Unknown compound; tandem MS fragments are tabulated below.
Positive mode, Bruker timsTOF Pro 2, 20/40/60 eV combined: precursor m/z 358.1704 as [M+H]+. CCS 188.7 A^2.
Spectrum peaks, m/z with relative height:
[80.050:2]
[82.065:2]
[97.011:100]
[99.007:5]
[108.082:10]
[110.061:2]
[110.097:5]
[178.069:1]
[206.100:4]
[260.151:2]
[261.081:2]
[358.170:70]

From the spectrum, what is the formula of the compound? C18H23N5OS. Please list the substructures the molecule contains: amide; secondary amine; piperidine; thiophene. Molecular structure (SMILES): C=CCn1cc(C(=O)N(Cc2ccsc2)C2CC23CCNCC3)nn1. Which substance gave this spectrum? N-{6-azaspiro[2.5]octan-1-yl}-1-(prop-2-en-1-yl)-N-[(thiophen-3-yl)methyl]-1H-1,2,3-triazole-4-carboxamide.
